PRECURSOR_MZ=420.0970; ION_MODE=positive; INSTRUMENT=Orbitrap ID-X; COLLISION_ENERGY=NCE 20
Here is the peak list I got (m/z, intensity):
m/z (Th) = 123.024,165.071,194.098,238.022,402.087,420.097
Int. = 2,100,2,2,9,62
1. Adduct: [M+H]+
2. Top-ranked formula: C21H23BrFNO2
3. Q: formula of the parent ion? C21H24BrFNO2+
4. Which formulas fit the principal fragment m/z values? 402.087 C21H22BrFNO+, 165.071 C10H10FO+
5. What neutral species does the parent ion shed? H2O (water) to 402.087
6. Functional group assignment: ketone; alcohol; tertiary amine; benzene ring; piperidine; aryl fluoride; aryl bromide
7. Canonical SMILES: c1cc(C(=O)CCCN2CCC(O)(c3ccc(Br)cc3)CC2)ccc1F
8. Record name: bromperidol
